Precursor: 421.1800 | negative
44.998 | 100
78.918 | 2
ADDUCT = [M+HCOO]-
FORMULA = C20H28N2O3S
SMILES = O=C(NC1CCCCC1)C1CCc2sc(C(=O)N3CCOCC3)cc2C1
NAME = N-CYCLOHEXYL-2-(MORPHOLINE-4-CARBONYL)-4,5,6,7-TETRAHYDRO-1-BENZOTHIOPHENE-5-CARBOXAMIDE
INSTRUMENT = Orbitrap ID-X
COLLISION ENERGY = NCE 60%
